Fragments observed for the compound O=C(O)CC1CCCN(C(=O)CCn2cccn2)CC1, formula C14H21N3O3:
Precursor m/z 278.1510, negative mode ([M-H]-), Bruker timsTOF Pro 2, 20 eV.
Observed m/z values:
- major [above 30% of base peak]: 210.1135 [C11H16NO3-] 278.1513 [C14H20N3O3-]
- moderate [5-30%]: 166.1235 [C10H16NO-] 156.1026 [C8H14NO2-] 234.1608 [C13H20N3O-]
- minor [below 5%]: 67.0296 [C3H3N2-]
Ion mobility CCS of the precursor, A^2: 174.8
